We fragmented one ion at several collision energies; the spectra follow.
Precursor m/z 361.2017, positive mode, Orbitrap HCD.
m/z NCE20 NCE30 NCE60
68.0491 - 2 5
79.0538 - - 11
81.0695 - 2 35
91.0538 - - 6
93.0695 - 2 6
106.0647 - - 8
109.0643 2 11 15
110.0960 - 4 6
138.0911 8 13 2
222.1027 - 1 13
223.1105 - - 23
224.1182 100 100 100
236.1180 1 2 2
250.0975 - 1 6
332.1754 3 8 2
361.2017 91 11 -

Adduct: [M+H]+
Fragments: 224.1182 C14H14N3+; 222.1027 C14H12N3+; 138.0911 C8H12NO+; 109.0643 C7H9O+; 81.0695 C6H9+; 79.0538 C6H7+
Formula: C22H24N4O
Smiles: C12(CCNCC1)CC2C(=O)Nc1ccc(-c2cn3cccc(C)c3n2)cc1
